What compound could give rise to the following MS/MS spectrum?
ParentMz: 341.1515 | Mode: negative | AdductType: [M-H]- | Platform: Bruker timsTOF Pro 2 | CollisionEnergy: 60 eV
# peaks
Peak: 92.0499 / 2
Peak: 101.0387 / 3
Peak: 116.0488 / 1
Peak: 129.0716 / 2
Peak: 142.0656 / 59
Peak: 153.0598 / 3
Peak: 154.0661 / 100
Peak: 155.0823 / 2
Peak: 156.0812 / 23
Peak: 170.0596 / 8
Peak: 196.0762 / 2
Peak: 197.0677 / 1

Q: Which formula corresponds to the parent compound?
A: C19H22N2O4
Q: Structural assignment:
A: Cn1c(C(=O)N(CC(=O)O)C2CCOCC2)ccc1-c1ccccc1
